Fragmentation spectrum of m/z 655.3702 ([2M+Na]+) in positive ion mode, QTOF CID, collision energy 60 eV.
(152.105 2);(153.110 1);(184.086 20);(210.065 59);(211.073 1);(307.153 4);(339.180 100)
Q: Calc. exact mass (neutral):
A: 316.1899
Q: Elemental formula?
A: C17H24N4O2
Q: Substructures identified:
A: methoxy, urea, pyridine, imidazole
Q: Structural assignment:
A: C1(C(C)(CNC(=O)NCc2cn3cc(C)ccc3n2)OC)CC1
Q: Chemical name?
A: 3-(2-cyclopropyl-2-methoxypropyl)-1-({6-methylimidazo[1,2-a]pyridin-2-yl}methyl)urea
